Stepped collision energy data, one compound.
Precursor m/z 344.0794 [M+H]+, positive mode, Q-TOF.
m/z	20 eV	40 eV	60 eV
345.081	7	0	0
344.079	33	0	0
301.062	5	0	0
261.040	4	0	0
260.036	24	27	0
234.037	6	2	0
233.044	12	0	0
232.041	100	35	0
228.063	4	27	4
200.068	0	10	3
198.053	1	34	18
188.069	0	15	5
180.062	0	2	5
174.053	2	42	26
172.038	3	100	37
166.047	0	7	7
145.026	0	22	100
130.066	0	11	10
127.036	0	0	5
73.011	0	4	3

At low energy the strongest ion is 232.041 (C10H9F3NS+), but at high energy 145.026 (C7H4F3+) outgrows it.
Fragments	260.036 C11H9F3NOS+; 232.041 C10H9F3NS+; 228.063 C11H9F3NO+; 200.068 C10H9F3N+; 198.053 C10H7F3N+; 188.069 C9H9F3N+; 174.053 C8H7F3N+; 172.038 C8H5F3N+
Formula	C13H12F3N5OS
Smiles	c1cc(C(F)(F)F)ccc1N1CCC(Sc2nnnn2C)C1=O
